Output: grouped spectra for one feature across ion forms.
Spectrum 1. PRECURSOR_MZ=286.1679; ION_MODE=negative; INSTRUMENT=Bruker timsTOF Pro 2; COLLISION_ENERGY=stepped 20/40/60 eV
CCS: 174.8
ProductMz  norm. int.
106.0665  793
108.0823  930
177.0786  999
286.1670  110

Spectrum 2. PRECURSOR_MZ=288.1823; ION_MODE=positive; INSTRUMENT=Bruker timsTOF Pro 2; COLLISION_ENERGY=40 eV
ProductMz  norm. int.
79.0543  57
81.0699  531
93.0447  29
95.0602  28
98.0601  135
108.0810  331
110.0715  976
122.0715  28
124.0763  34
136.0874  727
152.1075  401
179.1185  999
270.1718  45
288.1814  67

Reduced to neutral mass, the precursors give 287.1752 from 286.1679 as [M-H]-; 287.1750 from 288.1823 as [M+H]+.
- Chemical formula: C15H21N5O
- Assign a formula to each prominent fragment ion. from the [M-H]- precursor, 177.0786 C8H9N4O-; 108.0823 C7H10N-; 106.0665 C7H8N-
- SMILES: Cc1ccc(NCCNC(=O)C2(C#N)CCCCC2)nn1
